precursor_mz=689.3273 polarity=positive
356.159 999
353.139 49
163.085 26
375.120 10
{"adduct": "[2M+Na]+", "formula": "C17H23N3O4", "fragments": "356.159 C17H23N3NaO4+", "smiles": "CCc1[nH]c(C(=O)N2C3CCC2CC(=O)NC3)c(C)c1C(=O)OC", "instrument": "Bruker timsTOF Pro 2", "collision_energy": "40 eV", "ccs": "248.8"}
